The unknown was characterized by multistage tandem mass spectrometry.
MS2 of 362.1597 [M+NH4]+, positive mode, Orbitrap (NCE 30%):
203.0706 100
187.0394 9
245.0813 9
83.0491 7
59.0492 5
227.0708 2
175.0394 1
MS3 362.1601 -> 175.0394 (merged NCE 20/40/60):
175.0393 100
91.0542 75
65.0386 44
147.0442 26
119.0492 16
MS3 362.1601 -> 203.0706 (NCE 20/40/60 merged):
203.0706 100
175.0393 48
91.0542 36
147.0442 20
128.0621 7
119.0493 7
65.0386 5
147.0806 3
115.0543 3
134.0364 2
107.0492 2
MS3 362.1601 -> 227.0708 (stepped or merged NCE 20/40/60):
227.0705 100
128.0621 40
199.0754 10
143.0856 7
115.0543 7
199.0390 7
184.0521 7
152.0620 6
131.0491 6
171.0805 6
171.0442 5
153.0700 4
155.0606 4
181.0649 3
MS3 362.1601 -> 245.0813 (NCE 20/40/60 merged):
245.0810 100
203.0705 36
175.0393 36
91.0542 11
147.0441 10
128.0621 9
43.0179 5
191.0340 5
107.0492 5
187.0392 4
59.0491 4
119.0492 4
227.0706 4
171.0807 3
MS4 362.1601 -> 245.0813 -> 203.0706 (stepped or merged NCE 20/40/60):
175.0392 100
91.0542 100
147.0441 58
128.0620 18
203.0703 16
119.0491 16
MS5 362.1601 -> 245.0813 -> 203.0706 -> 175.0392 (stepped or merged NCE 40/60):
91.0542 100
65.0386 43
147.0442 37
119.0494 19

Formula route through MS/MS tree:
C19H24NO6+ -(C9H17NO3)-> C10H7O3+
C19H24NO6+ -(C7H13NO3)-> C12H11O3+
C19H24NO6+ -(C5H13NO3)-> C14H11O3+
C19H24NO6+ -(C5H11NO2)-> C14H13O4+ -(C2H2O)-> C12H11O3+ -(C2H4)-> C10H7O3+
Identify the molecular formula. C19H20O6. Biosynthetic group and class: Shikimates and Phenylpropanoids; Coumarins. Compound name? Qianhucoumarin A. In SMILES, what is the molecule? CC=C(C)C(=O)OC1c2c(ccc3ccc(=O)oc23)OC(C)(C)C1O.
